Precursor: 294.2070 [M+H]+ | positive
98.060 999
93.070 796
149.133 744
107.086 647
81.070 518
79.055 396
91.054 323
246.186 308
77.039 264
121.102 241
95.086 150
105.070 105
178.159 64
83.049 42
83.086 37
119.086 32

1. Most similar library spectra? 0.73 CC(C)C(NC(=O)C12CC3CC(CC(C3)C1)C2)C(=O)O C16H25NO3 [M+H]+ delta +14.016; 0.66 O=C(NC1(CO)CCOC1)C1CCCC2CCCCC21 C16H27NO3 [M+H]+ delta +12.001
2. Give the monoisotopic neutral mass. 293.1991
3. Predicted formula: C17H27NO3
4. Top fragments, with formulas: 246.186 C16H24NO+; 149.133 C11H17+; 107.086 C8H11+; 98.060 C5H8NO+; 93.070 C7H9+; 81.070 C6H9+; 79.055 C6H7+; 77.039 C6H5+
5. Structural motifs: amide, alcohol
6. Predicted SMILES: O=C(NCC1C2CC3CC(C2)CC1C3)C1(O)CCOCC1
7. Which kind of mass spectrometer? Bruker timsTOF Pro 2
8. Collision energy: 60 eV
9. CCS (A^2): 175.2
